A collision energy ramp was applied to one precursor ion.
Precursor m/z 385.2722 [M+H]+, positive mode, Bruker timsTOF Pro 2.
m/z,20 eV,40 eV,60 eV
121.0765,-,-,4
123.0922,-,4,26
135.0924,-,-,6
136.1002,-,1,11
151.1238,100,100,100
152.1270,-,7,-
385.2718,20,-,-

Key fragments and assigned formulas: 151.1238 C9H15N2+, 136.1002 C8H12N2+, 123.0922 C7H11N2+
So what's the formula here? C21H32N6O
Predicted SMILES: CCc1nn(C)c(CC)c1CN1CCCC(n2ncc(N3CCC3)cc2=O)C1
